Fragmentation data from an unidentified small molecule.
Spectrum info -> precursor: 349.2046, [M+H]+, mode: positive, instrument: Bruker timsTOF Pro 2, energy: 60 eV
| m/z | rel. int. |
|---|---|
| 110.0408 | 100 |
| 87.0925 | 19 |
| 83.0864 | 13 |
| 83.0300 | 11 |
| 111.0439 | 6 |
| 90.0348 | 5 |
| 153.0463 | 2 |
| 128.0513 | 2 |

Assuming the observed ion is [M+H]+, M is 349.2046 - 1.0073 = 348.1973 Da.
Elemental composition C18H25FN4O2 (+3.4 ppm, RDBE 8), picked from 31 formulas within 10 ppm.
Here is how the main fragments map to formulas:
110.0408 C6H5FN+, loss of C12H21N3O2
87.0925 C4H11N2+, loss of C14H15FN2O2
83.0864 C6H11+, loss of C12H15FN4O2
Substructures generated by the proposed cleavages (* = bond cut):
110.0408 *Cc1ccc(F)cn1
87.0925 *N1CCN(*)CC1
83.0864 *C1CCCCC1
Answer: C18H25FN4O2, O=C(NCc1ccc(F)cn1)N1CCN(C(=O)C2CCCCC2)CC1
